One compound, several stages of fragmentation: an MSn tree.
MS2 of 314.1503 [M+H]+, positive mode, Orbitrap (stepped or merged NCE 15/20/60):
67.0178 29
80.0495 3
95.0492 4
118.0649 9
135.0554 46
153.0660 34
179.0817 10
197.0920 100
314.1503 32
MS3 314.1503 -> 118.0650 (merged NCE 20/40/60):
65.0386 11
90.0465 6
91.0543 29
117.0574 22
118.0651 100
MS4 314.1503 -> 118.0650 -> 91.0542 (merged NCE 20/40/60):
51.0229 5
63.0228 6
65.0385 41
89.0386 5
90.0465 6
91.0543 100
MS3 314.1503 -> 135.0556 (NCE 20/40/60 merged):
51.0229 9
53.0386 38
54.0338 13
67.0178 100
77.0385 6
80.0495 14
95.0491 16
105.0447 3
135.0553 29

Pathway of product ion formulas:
C17H20N3O3+ -(C9H12N2O3)-> C8H8N+ -(CHN)-> C7H7+
C17H20N3O3+ -(C10H13NO2)-> C7H7N2O+
Question: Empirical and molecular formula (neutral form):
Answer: C17H19N3O3
Question: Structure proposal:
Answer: CC1Cc2c(C(=O)N3Cc4ccccc4CO3)n[nH]c2C(C)O1
